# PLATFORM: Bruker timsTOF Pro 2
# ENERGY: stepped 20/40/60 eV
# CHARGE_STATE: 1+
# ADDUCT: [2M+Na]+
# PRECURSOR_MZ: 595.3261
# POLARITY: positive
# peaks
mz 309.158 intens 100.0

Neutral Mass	286.1681
Formula	C17H22N2O2
